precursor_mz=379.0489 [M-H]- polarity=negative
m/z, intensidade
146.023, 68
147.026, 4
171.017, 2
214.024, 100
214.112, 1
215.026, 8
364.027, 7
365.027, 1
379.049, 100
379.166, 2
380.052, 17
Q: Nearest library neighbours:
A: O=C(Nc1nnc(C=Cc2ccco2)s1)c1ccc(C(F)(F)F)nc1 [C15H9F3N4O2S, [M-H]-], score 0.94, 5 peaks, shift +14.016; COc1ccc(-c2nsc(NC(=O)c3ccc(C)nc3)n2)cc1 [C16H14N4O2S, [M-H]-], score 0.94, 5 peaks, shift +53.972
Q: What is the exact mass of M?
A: 380.0555
Q: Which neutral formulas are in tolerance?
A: C16H11F3N4O2S (+1.8 ppm), C13H10ClF5N6 (-3.6 ppm), C11H12ClF3N8S (+4.1 ppm); 191 CHNOPSFCl formulas within 10 ppm
Q: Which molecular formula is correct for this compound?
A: C16H11F3N4O2S
Q: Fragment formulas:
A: 364.027 C15H7F3N4O2S-, 146.023 C6H3F3N-
Q: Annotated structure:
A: COc1ccc(-c2nsc(NC(=O)c3cccnc3C(F)(F)F)n2)cc1
Q: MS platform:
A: Bruker timsTOF Pro 2
Q: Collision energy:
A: 20/40/60 eV combined
Q: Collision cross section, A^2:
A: 186.4
